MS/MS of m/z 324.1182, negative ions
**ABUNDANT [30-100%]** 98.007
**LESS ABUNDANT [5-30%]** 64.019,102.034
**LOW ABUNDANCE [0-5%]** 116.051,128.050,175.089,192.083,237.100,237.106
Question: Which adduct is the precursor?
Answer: [M-H]-
Question: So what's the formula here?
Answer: C18H19N3OS
Question: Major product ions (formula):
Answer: 116.051 C8H6N-, 102.034 C7H4N-, 98.007 C4H4NS-
Question: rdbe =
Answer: 11
Question: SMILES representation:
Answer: C(NC(=O)CCc1ccc(C#N)cc1)(c1ncc(C)s1)C1CC1
Question: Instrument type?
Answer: Bruker timsTOF Pro 2
Question: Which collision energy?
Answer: 40 eV
Question: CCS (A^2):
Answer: 180.4
